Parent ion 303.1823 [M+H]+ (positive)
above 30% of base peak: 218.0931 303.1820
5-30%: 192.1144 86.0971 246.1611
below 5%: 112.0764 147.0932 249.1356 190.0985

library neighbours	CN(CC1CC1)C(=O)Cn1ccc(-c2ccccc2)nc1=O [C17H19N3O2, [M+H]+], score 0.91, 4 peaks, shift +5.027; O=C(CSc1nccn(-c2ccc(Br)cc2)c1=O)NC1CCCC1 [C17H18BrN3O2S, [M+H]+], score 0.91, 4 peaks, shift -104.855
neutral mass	302.1743
candidate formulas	C9H22N10S (+0.2 ppm), C11H25F3N4S (-0.6 ppm), C8H24ClFN8O (+1.5 ppm), C16H22N4O2 (+2.5 ppm); 16 CHNOPSFCl formulas within 10 ppm
formula	C16H22N4O2
precursor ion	C16H23N4O2+
smiles	CN(CC1CC1)C(=O)NC1CCCN(c2cccnc2)C1=O
instrument	Bruker timsTOF Pro 2
collision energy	20 eV
ccs	175.2
